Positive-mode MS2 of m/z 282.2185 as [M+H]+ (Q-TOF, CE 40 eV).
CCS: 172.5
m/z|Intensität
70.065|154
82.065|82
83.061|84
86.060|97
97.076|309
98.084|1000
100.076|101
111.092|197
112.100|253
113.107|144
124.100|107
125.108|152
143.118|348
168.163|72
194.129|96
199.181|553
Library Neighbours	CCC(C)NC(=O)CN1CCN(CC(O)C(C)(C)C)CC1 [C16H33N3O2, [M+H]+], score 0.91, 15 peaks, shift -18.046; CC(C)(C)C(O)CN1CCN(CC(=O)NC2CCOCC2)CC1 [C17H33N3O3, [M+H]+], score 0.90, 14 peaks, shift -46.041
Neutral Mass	281.2103
Formula	C15H27N3O2
Name	3,3-dimethyl-1-{4-[(5-methyl-1,2-oxazol-3-yl)methyl]piperazin-1-yl}butan-2-ol
Smiles	n1oc(C)cc1CN1CCN(CC(O)C(C)(C)C)CC1
